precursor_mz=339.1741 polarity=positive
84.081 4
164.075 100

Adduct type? [M+H]+. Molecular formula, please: C17H26N2O3S. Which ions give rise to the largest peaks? 164.075 C6H14NO2S+, 84.081 C5H10N+. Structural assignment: CC(NC(=O)NCC1(S(C)(=O)=O)CCC1)C(C)c1ccccc1. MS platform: Bruker timsTOF Pro 2. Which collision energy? 20 eV. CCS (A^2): 175.6.
